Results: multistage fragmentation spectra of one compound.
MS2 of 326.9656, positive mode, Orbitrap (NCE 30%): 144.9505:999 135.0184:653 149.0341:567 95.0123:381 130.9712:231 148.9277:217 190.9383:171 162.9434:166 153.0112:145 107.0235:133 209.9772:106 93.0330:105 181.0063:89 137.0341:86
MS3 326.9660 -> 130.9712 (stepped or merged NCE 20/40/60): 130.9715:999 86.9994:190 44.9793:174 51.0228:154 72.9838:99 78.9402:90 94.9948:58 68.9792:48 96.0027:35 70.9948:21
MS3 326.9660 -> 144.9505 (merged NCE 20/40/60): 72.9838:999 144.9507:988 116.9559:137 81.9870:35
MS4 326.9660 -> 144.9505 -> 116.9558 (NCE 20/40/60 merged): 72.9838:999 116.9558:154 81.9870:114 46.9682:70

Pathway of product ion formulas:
C12H8ClN2O3S2+ -(C7H4N2O3S)-> C5H4ClS+
C12H8ClN2O3S2+ -(C7H6N2O2S)-> C5H2ClOS+ -(CO)-> C4H2ClS+
- What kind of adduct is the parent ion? [M+H]+
- Determine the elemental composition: C12H7ClN2O3S2
- What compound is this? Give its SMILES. S(CC(=O)c1ccc(Cl)s1)c1nnc(-c2ccco2)o1
